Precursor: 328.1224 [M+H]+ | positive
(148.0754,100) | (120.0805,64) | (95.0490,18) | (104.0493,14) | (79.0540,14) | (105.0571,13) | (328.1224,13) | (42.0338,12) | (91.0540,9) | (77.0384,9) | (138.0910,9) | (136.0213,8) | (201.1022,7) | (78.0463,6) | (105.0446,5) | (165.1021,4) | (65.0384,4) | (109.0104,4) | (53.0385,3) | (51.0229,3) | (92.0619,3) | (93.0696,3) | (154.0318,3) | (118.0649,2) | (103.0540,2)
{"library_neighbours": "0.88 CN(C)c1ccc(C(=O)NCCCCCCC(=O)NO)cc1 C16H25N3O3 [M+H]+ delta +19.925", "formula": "C16H17N5OS", "fragments": "148.0754 C9H10NO+; 120.0805 C8H10N+; 104.0493 C7H6N+", "diagnostic_ions": "77.0384 = phenyl", "smiles": "CN(C)c1cccc(C(=O)NCc2cn(-c3ccsc3)nn2)c1", "instrument": "Orbitrap ID-X, MSn scans merged into one pseudo-MS2", "collision_energy": "merged NCE 20/30/40/60"}
